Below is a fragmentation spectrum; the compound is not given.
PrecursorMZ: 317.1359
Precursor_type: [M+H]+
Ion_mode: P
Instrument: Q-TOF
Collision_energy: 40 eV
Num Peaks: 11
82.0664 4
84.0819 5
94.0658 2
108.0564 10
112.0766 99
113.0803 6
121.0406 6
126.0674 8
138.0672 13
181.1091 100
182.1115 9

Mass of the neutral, [M+H]+ basis: 317.1359 - 1.0073 = 316.1286 Da
Neutral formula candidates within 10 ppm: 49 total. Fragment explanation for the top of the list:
C14H16N6O3 +0.7 ppm, 100%
C11H17FN6O4 -2.9 ppm, 100%
C12H21N4O4P -4.5 ppm, 100%
C9H16F4N6O2 +4.9 ppm, 100%
C8H18F2N6O5 -6.5 ppm, 100%
Tied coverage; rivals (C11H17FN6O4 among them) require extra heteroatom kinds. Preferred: C14H16N6O3, +0.7 ppm, RDBE 10.
Breaking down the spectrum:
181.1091 C8H13N4O+, loss of C6H4N2O2
138.0672 C6H8N3O+, loss of C8H9N3O2
126.0674 C5H8N3O+, loss of C9H9N3O2
121.0406 C6H5N2O+, loss of C8H12N4O2
112.0766 C6H10NO+, loss of C8H7N5O2
108.0564 C5H6N3+, loss of C9H11N3O3
84.0819 C5H10N+, loss of C9H7N5O3
Conclusion: 4-{[3-(furan-3-yl)-1,2,4-oxadiazol-5-yl]methyl}-2-[(1H-1,2,4-triazol-1-yl)methyl]morpholine, C14H16N6O3, n1(CC2CN(Cc3nc(-c4ccoc4)no3)CCO2)cncn1.
